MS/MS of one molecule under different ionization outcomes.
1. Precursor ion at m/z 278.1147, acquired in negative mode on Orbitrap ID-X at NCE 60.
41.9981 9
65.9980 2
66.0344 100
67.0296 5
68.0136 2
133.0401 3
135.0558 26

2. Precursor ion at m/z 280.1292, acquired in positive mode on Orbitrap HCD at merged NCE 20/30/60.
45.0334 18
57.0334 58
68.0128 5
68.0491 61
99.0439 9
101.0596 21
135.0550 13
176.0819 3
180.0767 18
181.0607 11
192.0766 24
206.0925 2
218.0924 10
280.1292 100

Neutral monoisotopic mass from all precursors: 279.1220 from 278.1147 as [M-H]-; 279.1219 from 280.1292 as [M+H]+.
Formula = C13H17N3O4
Fragments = from the [M-H]- precursor, 135.0558 C7H7N2O-; 67.0296 C3H3N2-; 66.0344 C4H4N-; 41.9981 CNO-
Smiles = c1(=O)cc(C(=O)NCC2COCCO2)nc(C2CC2)[nH]1
